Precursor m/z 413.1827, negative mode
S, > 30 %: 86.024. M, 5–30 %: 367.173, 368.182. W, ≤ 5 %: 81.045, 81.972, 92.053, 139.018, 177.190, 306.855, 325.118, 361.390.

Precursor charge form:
[M+HCOO]-
Candidate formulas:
C20H24N4O3 (-0.9 ppm), C16H28F3N2O2P (+1.2 ppm), C17H33FO3S2 (-2.8 ppm); 60 CHNOPSFCl formulas within 10 ppm
What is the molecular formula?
C20H24N4O3
Fragment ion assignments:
368.182 C20H24N4O3-, 86.024 C3H4NO2-, 81.045 C4H5N2-
Record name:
1-cyclopentyl-5-methyl-N-{4-[(2-oxo-1,3-oxazolidin-3-yl)methyl]phenyl}-1H-pyrazole-4-carboxamide
Which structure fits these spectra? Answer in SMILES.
C1CN(Cc2ccc(NC(=O)c3cnn(C4CCCC4)c3C)cc2)C(=O)O1
Instrument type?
Bruker timsTOF Pro 2
Energy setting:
40 eV
CCS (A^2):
287.7
